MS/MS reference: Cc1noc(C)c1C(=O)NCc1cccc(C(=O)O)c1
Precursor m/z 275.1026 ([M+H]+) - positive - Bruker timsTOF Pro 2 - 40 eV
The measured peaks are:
77.0393 12 C6H5+
79.0548 7 C6H7+
82.0295 10 C4H4NO+
89.0394 4 C7H5+
91.0548 4 C7H7+
107.0500 11 C7H7O+
117.0350 2 C8H5O+
124.0401 14 C6H6NO2+
135.0450 100 C8H7O2+
